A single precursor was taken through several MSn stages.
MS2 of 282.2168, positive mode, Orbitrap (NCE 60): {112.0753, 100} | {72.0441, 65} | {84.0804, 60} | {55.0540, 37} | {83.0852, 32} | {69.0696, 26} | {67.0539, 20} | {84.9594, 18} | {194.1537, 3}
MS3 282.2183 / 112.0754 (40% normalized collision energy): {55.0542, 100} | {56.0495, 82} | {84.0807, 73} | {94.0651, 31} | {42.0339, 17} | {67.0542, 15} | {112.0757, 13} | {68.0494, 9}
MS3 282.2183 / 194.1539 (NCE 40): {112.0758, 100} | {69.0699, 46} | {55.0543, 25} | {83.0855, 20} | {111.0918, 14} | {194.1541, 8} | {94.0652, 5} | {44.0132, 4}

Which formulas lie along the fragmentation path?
C15H28N3O2+, minus C9H18N2O gives C6H10NO+
C15H28N3O2+, minus C3H8N2O gives C12H20NO+
Adduct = [M+H]+
Formula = C15H27N3O2
Smiles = CN(C)C(=O)N1CCC(C(=O)NC2CCCCC2)CC1
